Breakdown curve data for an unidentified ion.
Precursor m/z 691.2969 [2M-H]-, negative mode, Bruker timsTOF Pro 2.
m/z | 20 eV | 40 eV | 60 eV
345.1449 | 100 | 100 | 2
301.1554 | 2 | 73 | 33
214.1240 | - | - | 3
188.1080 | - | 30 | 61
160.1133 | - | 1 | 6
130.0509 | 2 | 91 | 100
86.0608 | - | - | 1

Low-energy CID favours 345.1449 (C18H21N2O5-), whereas high-energy CID favours 130.0509 (C5H8NO3-).
Annotated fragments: 345.1449 C18H21N2O5-; 301.1554 C17H21N2O3-; 188.1080 C12H14NO-; 130.0509 C5H8NO3-
Assigned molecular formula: C18H22N2O5
Predicted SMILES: Cc1ccc(N2CCC(C(=O)N3CCOCC3C(=O)O)C2=O)cc1C
Putative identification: 4-[1-(3,4-dimethylphenyl)-2-oxopyrrolidine-3-carbonyl]morpholine-3-carboxylic acid
